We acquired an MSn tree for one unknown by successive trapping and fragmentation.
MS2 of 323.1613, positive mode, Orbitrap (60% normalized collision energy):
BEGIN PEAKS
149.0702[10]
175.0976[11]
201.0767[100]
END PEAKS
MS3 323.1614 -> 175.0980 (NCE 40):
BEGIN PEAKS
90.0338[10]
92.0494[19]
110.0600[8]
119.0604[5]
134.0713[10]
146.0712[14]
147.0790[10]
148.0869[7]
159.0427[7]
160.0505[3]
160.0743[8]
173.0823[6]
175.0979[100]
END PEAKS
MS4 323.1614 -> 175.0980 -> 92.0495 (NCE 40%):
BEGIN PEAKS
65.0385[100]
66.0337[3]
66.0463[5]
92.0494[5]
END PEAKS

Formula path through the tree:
C17H19N6O+ -(C8H8N2O)-> C9H11N4+ -(C3H5N3)-> C6H6N+
adduct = [M+H]+
formula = C17H18N6O
smiles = CC(C)c1ncncc1C(=O)Nc1cccc(-c2nncn2C)c1
